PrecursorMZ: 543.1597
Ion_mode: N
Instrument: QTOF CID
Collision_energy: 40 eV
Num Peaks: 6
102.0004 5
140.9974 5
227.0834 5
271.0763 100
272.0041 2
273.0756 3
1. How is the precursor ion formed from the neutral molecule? [2M-H]-
2. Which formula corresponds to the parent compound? C11H16N2O4S
3. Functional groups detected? carboxylic acid; amide; lactam; thioether; pyrrolidine
4. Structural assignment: CC1(C(=O)O)CCCN1C(=O)CN1CSCC1=O
